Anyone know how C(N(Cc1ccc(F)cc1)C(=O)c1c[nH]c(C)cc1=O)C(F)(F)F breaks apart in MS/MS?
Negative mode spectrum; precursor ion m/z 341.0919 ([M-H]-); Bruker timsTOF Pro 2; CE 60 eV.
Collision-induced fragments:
107.0372 : 3 <C6H5NO-> / 108.0444 : 3 <C6H6NO-> / 115.0300 : 4 <C7H3N2-> / 116.0376 : 100 <C7H4N2-> / 132.0449 : 5 <C8H6NO-> / 134.0406 : 2 <C8H5FN-> / 135.0244 : 3 / 144.0327 : 14 <C8H4N2O-> / 160.0403 : 2 <C9H6NO2-> / 164.0386 : 7 / 192.0329 : 16 / 251.0604 : 3 / 253.0770 : 3 <C15H10FN2O->
CCS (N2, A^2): 182.5
